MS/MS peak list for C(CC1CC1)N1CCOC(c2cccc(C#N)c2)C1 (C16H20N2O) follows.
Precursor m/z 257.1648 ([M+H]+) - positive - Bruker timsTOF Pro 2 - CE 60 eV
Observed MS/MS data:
MAJOR (over 30%): 89.0396 103.0551 116.0504 127.0550 128.0511 155.0609
MODERATE (5 to 30%): 75.0242 77.0392 91.0547 101.0394 102.0349 115.0424 115.0550 129.0451 130.0656 140.0507 142.0534 144.0819 169.0759
Ion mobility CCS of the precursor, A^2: 168.6
